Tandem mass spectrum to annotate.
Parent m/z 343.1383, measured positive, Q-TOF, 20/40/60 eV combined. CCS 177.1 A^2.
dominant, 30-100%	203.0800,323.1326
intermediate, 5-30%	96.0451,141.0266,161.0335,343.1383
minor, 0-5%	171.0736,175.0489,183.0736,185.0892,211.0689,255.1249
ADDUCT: [M+H]+
NEUTRAL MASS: 342.1304
NEUTRAL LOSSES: FH (hydrogen fluoride) to 323.1326
FORMULA: C15H17F3N4O2
RDBE: 8
GROUPS: amide, pyrazole, trifluoromethyl
SMILES: C1CCCc2c(C(F)(F)F)nn(CC(=O)NCc3cc(C)no3)c21
